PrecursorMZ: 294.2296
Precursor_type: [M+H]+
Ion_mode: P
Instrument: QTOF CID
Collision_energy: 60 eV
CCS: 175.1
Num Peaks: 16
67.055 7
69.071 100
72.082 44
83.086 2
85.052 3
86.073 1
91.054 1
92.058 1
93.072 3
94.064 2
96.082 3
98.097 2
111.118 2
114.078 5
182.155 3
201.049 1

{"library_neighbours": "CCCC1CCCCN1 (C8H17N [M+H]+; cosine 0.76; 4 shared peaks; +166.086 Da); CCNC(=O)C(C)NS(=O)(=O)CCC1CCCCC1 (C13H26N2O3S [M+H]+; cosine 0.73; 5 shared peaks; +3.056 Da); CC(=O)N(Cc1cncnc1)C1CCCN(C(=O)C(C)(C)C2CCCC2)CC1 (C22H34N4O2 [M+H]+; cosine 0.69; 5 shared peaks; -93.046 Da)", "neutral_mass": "293.2216", "formula": "C15H27N5O", "smiles": "CC(C)N(CCc1nn[nH]n1)C(=O)C1CCCCCCC1"}
